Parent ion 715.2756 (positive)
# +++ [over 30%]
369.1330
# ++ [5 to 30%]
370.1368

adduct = [2M+Na]+
formula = C20H18N4O2
fragments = 369.1330 C20H18N4NaO2+
instrument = Bruker timsTOF Pro 2
collision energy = 60 eV
ccs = 271.7
